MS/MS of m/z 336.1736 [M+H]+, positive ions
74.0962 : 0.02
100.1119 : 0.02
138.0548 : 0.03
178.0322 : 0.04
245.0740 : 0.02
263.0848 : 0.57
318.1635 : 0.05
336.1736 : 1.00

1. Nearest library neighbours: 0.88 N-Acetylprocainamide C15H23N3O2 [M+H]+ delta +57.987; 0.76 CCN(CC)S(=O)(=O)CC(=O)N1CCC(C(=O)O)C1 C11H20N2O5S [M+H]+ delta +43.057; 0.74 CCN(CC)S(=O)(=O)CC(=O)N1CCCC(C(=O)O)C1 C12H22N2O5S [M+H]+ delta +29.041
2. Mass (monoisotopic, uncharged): 335.1667
3. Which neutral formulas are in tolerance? C15H27FNO4P (+0.4 ppm), C17H25N3O2S (-1.3 ppm), C14H23F2N3O4 (+2.0 ppm), C25H21N (-3.2 ppm), C10H22FN9OS (+3.3 ppm); 16 CHNOPSFCl formulas within 5 ppm
4. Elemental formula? C17H25N3O2S
5. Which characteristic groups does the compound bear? amide; lactam; tertiary amine; thioether; benzene ring
6. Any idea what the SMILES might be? CCN(CC)CCNC(=O)CC1CSc2ccccc2NC1=O
7. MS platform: Orbitrap ID-X
8. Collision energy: NCE 20
